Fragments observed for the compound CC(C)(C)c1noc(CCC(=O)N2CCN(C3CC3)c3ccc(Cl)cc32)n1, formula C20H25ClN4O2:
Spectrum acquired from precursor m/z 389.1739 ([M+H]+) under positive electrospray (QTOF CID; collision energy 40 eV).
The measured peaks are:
BEGIN PEAKS
152.027/6%
165.022/9%
166.031/9%
167.037/13%
168.045/10%
173.108/33%
174.115/21%
193.053/8%
194.060/6%
206.061/8%
207.069/100%
209.085/61%
227.119/16%
289.075/10%
291.090/25%
END PEAKS
CCS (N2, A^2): 200.3
